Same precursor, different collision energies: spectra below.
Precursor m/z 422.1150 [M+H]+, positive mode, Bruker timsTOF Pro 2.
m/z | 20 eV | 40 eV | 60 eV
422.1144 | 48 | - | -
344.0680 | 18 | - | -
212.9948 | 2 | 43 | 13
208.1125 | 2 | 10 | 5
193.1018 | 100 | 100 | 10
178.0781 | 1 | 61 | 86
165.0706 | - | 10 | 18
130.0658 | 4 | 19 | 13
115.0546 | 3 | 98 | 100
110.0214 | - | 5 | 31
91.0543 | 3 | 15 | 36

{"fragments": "344.0680 C14H13F3N3O2S+; 212.9948 C5H4F3N2O2S+; 115.0546 C9H7+; 91.0543 C7H7+", "formula": "C20H18F3N3O2S", "smiles": "O=S(=O)(c1cnn(CC(F)(F)F)c1)N1Cc2ccccc2C(c2ccccc2)C1"}
